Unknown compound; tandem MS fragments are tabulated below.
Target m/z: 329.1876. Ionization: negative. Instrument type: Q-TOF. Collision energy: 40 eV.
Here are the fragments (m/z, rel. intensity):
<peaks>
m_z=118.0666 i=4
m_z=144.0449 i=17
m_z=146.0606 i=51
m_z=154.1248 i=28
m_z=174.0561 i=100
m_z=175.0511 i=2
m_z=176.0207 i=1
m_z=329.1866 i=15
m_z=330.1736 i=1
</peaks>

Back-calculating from [M-H]-, 329.1876 + 1.0073 yields a neutral mass of 330.1949 Da.
formula_candidates=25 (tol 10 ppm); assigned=C19H26N2O3; error=+1.6 ppm; rdbe=8
How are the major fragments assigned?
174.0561 C10H8NO2-, loss of C9H17NO
154.1248 C9H16NO-, loss of C10H9NO2
146.0606 C9H8NO-, loss of C10H17NO2
144.0449 C9H6NO-, loss of C10H19NO2
118.0666 C8H8N-, loss of C11H17NO3
Substructures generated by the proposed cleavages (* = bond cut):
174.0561 *C(C)c1ccc2c(c1)NC(=O)CO2
154.1248 *NC(=O)C(C)(C)C1CCCC1
Taken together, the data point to CC(NC(=O)C(C)(C)C1CCCC1)c1ccc2c(c1)NC(=O)CO2 (C19H26N2O3).
